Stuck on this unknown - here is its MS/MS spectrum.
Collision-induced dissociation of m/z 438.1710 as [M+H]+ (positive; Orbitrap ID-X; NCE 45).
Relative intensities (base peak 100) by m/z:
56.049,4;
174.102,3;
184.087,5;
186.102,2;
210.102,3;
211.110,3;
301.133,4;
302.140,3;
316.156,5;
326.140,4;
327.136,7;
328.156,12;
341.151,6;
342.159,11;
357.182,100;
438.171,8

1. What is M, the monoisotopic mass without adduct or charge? 437.1634
2. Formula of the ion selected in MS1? C21H24N7O2S+
3. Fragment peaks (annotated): 357.182 C21H21N6+, 342.159 C20H18N6+, 341.151 C20H17N6+, 328.156 C20H18N5+, 184.087 C11H10N3+
4. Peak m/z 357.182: C21H21N6+
5. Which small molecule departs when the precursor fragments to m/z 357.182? H3NO2S
6. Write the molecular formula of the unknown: C21H23N7O2S
7. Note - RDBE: 14
8. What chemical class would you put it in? Organonitrogen compounds / Amines
9. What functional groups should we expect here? aniline nitrogen, sulfonamide, benzene ring, pyrazole, pyrimidine
10. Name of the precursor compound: Pazopanib
11. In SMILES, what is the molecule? Cc1ccc(Nc2nccc(N(C)c3ccc4c(C)n(C)nc4c3)n2)cc1S(N)(=O)=O
